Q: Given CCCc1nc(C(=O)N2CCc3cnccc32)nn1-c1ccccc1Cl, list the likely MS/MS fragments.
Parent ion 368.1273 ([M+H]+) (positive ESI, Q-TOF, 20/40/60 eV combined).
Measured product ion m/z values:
medium, 5-30%: 99.0000 111.0001 [C6H4Cl+]
large, >30%: 368.1282 [C19H19ClN5O+] 248.0590 [C12H11ClN3O+] 151.0063
Collision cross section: 193.8
